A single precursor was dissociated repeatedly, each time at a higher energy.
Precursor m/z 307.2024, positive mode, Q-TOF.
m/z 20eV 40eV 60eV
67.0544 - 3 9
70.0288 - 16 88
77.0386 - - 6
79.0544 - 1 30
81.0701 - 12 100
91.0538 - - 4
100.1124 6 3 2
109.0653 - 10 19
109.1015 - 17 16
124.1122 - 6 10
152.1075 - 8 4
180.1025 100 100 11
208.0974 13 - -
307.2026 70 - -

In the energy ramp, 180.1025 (C10H14NO2+) starts as the base peak and 81.0701 (C6H9+) ends as it.
Adduct: [M+H]+
Fragments: 208.0974 C11H14NO3+, 180.1025 C10H14NO2+, 124.1122 C8H14N+, 109.0653 C7H9O+, 81.0701 C6H9+, 79.0544 C6H7+, 70.0288 C3H4NO+
Formula: C17H26N2O3
Smiles: C=C(C)CN(CC)C(=O)C(C)N1C(=O)C2CCCCC2C1=O
